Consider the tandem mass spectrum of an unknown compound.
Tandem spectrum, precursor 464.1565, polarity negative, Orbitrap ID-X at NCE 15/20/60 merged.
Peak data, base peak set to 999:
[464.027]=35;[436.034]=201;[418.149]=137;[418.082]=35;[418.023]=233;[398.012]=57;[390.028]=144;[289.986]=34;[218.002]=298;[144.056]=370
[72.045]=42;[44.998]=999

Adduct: [M+HCOO]-
Formula: C20H20F3N5O2
Groups: amide, secondary amine, benzene ring, pyridine, imidazole, aryl fluoride
Smiles: CC(NCc1nc2ccc(Oc3cc(F)c(F)c(F)c3)nc2n1C1CCC1)C(N)=O
